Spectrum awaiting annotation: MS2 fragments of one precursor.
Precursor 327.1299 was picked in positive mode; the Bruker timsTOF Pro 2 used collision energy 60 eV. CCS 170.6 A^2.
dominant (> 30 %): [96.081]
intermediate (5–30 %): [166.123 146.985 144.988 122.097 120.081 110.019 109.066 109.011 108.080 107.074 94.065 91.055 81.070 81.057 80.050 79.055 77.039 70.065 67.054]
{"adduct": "[M+H]+", "formula": "C16H23ClN2OS", "name": "N-[2-(5-chlorothiophen-2-yl)ethyl]-1-(1-methylpiperidin-4-yl)cyclopropane-1-carboxamide", "smiles": "CN1CCC(C2(C(=O)NCCc3ccc(Cl)s3)CC2)CC1"}
